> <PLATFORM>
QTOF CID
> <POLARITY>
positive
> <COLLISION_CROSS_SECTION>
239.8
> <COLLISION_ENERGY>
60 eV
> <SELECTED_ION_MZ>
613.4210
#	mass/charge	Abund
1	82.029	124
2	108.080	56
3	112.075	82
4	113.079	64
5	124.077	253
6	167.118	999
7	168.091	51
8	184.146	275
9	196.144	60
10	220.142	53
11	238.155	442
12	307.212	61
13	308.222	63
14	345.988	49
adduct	[2M+H]+
formula	C16H26N4O2
fragments	238.155 C12H20N3O2+, 184.146 C9H18N3O+, 167.118 C9H15N2O+
rdbe	6
smiles	CCCc1ncc(CNC(=O)N2CCC3(CCN(C)C3)C2)o1
name	7-methyl-N-[(2-propyl-1,3-oxazol-5-yl)methyl]-2,7-diazaspiro[4.4]nonane-2-carboxamide
